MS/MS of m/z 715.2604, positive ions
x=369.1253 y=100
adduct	[2M+Na]+
formula	C18H22N2O3S
rdbe	9
instrument	Bruker timsTOF Pro 2
collision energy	40 eV
ccs	258.1
